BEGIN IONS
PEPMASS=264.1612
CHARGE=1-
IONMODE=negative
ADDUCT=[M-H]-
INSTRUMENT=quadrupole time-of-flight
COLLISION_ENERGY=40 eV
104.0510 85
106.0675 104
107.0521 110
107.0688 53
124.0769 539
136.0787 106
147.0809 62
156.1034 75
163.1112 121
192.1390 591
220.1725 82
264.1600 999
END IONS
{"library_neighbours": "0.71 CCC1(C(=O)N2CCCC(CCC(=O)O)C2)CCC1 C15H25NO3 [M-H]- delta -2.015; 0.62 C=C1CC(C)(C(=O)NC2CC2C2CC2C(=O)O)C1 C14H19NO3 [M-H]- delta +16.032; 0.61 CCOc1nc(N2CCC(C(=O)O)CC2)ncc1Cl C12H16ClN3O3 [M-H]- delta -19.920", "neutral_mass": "265.1678", "candidate_formulas": "C12H24FNO4 (-1.7 ppm), C15H23NO3 (+2.6 ppm), C13H25F2NS (+3.4 ppm), C13H20FN5 (-6.8 ppm), C8H20FN7O2 (+8.4 ppm); 8 CHNOPSFCl formulas within 10 ppm", "formula": "C15H23NO3", "precursor_ion": "C15H22NO3-", "fragments": "192.1390 C12H18NO-; 136.0787 C8H10NO-; 124.0769 C7H10NO-; 107.0521 C7H7O-; 106.0675 C7H8N-", "smiles": "O=C(O)CCC1CCCN(C(=O)C2C3CCCC32)C1", "name": "3-(1-{bicyclo[3.1.0]hexane-6-carbonyl}piperidin-3-yl)propanoic acid"}
